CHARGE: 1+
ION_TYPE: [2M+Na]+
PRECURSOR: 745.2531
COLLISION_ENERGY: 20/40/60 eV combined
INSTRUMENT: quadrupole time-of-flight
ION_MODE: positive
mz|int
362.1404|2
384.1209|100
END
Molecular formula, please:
C22H19NO4
